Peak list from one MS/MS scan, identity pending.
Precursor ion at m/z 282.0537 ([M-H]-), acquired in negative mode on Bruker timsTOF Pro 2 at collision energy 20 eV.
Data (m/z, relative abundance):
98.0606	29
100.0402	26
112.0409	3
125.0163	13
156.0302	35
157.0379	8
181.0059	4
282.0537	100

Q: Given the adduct [M-H]-, what is the neutral mass? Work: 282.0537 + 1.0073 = 283.0610 Da.
Taking C13H14ClNO4 from the 36 candidates at 10 ppm (-0.6 ppm error, RDBE 7).
How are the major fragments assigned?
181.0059 C9H6ClO2-, loss of C4H7NO2
157.0379 C6H7NO4-, loss of C7H6Cl
156.0302 C6H6NO4-, loss of C7H7Cl
125.0163 C7H6Cl-, loss of C6H7NO4
112.0409 C5H6NO2-, loss of C8H7ClO2
100.0402 C4H6NO2-, loss of C9H7ClO2
98.0606 C5H8NO-, loss of C8H5ClO3
Compound: 1-{2-[(2-chlorophenyl)methoxy]acetamido}cyclopropane-1-carboxylic acid. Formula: C13H14ClNO4. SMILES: O=C(COCc1ccccc1Cl)NC1(C(=O)O)CC1.
